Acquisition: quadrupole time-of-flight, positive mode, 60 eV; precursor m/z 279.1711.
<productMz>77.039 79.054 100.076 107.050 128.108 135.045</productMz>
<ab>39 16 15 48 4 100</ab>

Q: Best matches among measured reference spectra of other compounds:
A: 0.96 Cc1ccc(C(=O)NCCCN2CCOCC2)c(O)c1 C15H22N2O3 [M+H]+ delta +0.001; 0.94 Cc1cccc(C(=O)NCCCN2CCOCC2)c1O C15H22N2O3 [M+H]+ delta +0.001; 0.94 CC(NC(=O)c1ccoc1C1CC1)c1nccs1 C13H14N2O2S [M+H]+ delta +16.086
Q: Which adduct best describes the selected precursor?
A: [M+H]+
Q: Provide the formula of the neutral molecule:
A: C15H22N2O3
Q: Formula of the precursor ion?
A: C15H23N2O3+
Q: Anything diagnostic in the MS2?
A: 100.076 = methylene-morpholinium; 77.039 = phenyl
Q: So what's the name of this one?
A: 2-hydroxy-5-methyl-N-[3-(morpholin-4-yl)propyl]benzamide
Q: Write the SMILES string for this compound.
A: Cc1ccc(O)c(C(=O)NCCCN2CCOCC2)c1
